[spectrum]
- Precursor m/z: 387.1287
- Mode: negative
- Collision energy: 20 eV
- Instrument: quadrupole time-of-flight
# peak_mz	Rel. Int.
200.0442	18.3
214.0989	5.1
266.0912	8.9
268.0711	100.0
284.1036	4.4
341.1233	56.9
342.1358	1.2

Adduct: [M+HCOO]-
Formula: C15H17F3N4O2
Smiles: CNC(=O)CC1(O)CCCN(c2nc(C(F)(F)F)ccc2C#N)C1
